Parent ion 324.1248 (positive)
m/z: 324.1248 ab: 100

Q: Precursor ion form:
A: [M+H]+
Q: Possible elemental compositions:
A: C20H13N5 (+1.3 ppm), C13H19F2NO6 (-1.6 ppm), C12H14F5N5 (+1.8 ppm), C19H18ClN3 (-4.3 ppm), C11H19ClFN5O3 (+4.6 ppm); 23 CHNOPSFCl formulas within 5 ppm
Q: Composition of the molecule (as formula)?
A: C20H13N5
Q: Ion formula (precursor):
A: C20H14N5+
Q: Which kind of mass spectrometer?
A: Orbitrap ID-X
Q: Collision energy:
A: NCE 20
